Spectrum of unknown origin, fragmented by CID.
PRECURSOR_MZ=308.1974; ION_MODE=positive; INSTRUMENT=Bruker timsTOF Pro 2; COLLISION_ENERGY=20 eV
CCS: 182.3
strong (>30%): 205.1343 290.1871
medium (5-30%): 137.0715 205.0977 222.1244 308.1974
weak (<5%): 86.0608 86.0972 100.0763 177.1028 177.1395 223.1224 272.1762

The [M+H]+ assignment implies a neutral mass of 308.1974 - 1.0073 = 307.1901 Da.
There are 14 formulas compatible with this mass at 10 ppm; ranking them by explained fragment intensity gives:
C16H25N3O3 +1.7 ppm, 94%
C10H26N7O2P +5.1 ppm, 37%
C9H22FN9O2 +6.8 ppm, 36%
With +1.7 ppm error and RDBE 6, C16H25N3O3 fits the fragments better than the alternatives.
With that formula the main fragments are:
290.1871 C16H24N3O2+, loss of water (H2O)
222.1244 C11H16N3O2+, loss of C5H10O
205.1343 C12H17N2O+, loss of C4H9NO2
205.0977 C11H13N2O2+, loss of C5H13NO
177.1028 C10H13N2O+, loss of C6H13NO2
137.0715 C7H9N2O+, loss of C9H17NO2
86.0972 C5H12N+, loss of C11H14N2O3
Cleaved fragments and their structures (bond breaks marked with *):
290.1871 *C(C)(C)C(C)NC(=O)c1ccc(CN2CCOCC2)cn1
222.1244 *NC(=O)c1ccc(CN2CCOCC2)cn1
205.1343 *Cc1ccc(C(=O)NC(C)C(*)(C)C)nc1
205.0977 *C(=O)c1ccc(CN2CCOCC2)cn1
Answer: C16H25N3O3, CC(NC(=O)c1ccc(CN2CCOCC2)cn1)C(C)(C)O
